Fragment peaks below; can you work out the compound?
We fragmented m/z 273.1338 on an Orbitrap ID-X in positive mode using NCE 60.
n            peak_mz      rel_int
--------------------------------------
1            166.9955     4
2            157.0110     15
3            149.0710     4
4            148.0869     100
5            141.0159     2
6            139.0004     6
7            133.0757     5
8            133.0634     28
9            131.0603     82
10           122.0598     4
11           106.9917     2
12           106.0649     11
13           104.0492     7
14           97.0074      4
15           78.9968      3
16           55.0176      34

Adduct [M+H]+ -> M = 273.1338 - 1.0073 = 272.1265 Da
5 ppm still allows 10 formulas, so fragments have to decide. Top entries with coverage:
C9H17ClN8 +0.2 ppm, 50%
C14H24OS2 -1.2 ppm, 11%
C13H20O6 +2.0 ppm, 11%
C14H16N4O2 -2.9 ppm, 89%
Fragment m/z 55.0176 (C3H3O+) is derivable from C14H16N4O2 only; C9H17ClN8 lacks the atoms for it.
Top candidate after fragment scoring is C14H16N4O2 at -2.9 ppm with RDBE 9.
Annotated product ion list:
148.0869 C8H10N3+, loss of C6H7NO2
133.0634 C7H7N3+, loss of C7H10NO2
106.0649 C7H8N+, loss of C7H9N3O2
104.0492 C7H6N+, loss of C7H11N3O2
55.0176 C3H3O+, loss of C11H14N4O
Cleaved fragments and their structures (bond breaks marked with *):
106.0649 *c1ncccc1CC
104.0492 *c1ncccc1CC
Pretty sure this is 1-{3-[3-(3-ethylpyridin-2-yl)-1,2,4-oxadiazol-5-yl]azetidin-1-yl}ethan-1-one, C14H16N4O2, SMILES CCc1cccnc1-c1noc(C2CN(C(C)=O)C2)n1.
